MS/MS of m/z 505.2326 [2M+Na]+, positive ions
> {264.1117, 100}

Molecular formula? C14H15N3O. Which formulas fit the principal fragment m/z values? 264.1117 C14H15N3NaO+. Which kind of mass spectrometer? Bruker timsTOF Pro 2. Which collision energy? 20 eV. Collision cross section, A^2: 216.2.
